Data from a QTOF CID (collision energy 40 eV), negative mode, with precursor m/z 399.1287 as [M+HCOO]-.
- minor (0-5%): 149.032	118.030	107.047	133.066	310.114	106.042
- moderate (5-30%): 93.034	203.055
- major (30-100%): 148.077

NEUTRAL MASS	354.1304
FORMULA	C16H17F3N4O2
FRAGMENTS	203.055 C7H6F3N4-; 148.077 C9H10NO-; 93.034 C6H5O-
SMILES	CC1Oc2ccccc2C1NC(=O)NCc1cn(C)nc1C(F)(F)F
